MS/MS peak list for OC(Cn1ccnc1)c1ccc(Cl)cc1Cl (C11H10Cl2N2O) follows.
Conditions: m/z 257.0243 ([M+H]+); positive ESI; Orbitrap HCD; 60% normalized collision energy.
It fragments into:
(42.0337,2),(43.0177,5) "C2H3O+",(69.0444,100) "C3H5N2+",(125.0149,20) "C7H6Cl+",(136.0071,7) "C8H5Cl+"
(170.9761,5) "C8H5Cl2+"
